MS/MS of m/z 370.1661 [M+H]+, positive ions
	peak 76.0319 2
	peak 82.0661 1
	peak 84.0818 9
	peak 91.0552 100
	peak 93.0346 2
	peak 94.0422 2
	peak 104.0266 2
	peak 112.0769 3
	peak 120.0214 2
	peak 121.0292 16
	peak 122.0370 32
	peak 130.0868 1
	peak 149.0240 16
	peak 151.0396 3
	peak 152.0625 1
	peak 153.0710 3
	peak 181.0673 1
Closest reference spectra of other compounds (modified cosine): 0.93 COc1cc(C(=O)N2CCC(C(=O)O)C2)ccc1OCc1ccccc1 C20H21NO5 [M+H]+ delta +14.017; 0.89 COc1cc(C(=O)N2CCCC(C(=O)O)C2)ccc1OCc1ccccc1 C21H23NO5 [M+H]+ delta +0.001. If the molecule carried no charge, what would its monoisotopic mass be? 369.1576. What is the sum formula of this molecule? C21H23NO5. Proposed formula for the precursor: C21H24NO5+. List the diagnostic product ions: 91.0552 = benzyl/tropylium. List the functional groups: carboxylic acid, amide, methoxy, benzene ring, pyrrolidine. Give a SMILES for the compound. COc1cc(C(=O)N2CCC(C)(C(=O)O)C2)ccc1OCc1ccccc1. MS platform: Bruker timsTOF Pro 2. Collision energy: 60 eV. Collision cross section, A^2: 195.2.
